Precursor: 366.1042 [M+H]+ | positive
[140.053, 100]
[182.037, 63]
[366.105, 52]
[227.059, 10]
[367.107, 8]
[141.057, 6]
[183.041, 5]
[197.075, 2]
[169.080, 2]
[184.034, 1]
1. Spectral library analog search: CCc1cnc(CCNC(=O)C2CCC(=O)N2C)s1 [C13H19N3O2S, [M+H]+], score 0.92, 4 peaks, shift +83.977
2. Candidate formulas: C14H15N5O7 (-0.6 ppm), C17H20ClN3O2S (+1.2 ppm), C9H15F4N5O6 (+3.0 ppm), C18H18F2NO3P (-6.3 ppm), C16H17FN3O4P (+7.8 ppm); 118 CHNOPSFCl formulas within 10 ppm
3. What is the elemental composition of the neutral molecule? C17H20ClN3O2S
4. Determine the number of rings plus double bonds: 9
5. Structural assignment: CCC(C)(NC(=O)CN1CCOc2ccc(Cl)cc21)c1nccs1
6. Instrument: Bruker timsTOF Pro 2
7. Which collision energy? 20 eV
8. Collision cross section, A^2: 178.3
